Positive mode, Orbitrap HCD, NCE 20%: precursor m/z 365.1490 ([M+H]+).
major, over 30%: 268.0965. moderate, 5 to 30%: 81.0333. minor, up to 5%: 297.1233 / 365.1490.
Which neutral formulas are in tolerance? C21H20N2O4 (-1.6 ppm), C16H20F4N2O3 (+2.0 ppm), C15H26Cl2N4O2 (-4.3 ppm); 44 CHNOPSFCl formulas within 5 ppm. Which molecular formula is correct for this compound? C21H20N2O4. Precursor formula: C21H21N2O4+. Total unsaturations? 13. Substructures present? amide, methoxy, benzene ring, furan. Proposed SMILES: C(=O)(NCc1ccco1)c1cccc(NC(=O)Cc2ccc(OC)cc2)c1.
